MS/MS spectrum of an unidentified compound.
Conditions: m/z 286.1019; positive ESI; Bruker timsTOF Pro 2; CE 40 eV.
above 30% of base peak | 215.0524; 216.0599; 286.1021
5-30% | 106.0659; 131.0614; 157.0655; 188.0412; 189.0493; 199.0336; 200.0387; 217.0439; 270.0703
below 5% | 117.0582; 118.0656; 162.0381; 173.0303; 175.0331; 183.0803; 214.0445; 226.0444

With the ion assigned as [M+H]+, the free molecule has mass 286.1019 - 1.0073 = 285.0946.
Neutral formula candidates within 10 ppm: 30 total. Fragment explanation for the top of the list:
C9H14F3N3O4 +3.4 ppm, 87%
C15H15N3OS +3.6 ppm, 97%
C14H17ClFNO2 +5.0 ppm, 88%
C8H12FN9S +9.1 ppm, 90%
Going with C15H15N3OS here - most fragments fit it, +3.6 ppm off, RDBE 10.
The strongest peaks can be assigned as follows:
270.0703 C14H12N3OS+, loss of CH4
216.0599 C11H10N3S+, loss of C4H6O
199.0336 C11H7N2S+, loss of C4H9NO
117.0582 C8H7N+, loss of C7H9N2OS
Matched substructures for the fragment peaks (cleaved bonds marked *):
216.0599 *Nc1ccc(-c2cn3ccsc3n2)cc1
199.0336 *c1ccc(-c2cn3ccsc3n2)cc1
Pretty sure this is CC(C)C(=O)Nc1ccc(-c2cn3ccsc3n2)cc1 - formula checks out as C15H15N3OS.
